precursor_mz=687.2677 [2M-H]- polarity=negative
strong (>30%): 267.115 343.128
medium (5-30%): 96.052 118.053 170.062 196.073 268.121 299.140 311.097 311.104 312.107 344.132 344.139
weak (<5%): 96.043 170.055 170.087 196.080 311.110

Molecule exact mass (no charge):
344.1372
Formula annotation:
C18H20N2O5
Assigned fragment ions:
343.128 C18H19N2O5-, 311.104 C17H15N2O4-, 299.140 C17H19N2O3-, 267.115 C16H15N2O2-, 170.062 C11H8NO-
Total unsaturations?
10
Structure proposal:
COCC(NC(=O)CCNC(=O)c1ccc2ccccc2c1)C(=O)O
Known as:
3-methoxy-2-{3-[(naphthalen-2-yl)formamido]propanamido}propanoic acid
Instrument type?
Bruker timsTOF Pro 2
Collision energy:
40 eV
Collision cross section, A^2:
248.2
